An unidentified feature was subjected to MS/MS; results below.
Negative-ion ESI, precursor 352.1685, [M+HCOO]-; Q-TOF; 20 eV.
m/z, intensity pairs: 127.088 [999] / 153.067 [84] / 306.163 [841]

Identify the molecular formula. C16H22FN3O2. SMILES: C1CC1CNC(=O)CNC(=O)NC(C)c1ccc(C)c(F)c1.
